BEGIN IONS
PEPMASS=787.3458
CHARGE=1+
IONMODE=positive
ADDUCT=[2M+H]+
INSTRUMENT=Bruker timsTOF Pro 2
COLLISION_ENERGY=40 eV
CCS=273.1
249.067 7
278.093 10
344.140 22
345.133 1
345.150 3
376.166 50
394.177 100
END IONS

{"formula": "C22H23N3O4", "groups": "amide; alcohol; methoxy; benzene ring; piperidine", "smiles": "COCC1(O)CCN(C(=O)c2nn(-c3ccccc3)c(=O)c3ccccc23)CC1"}
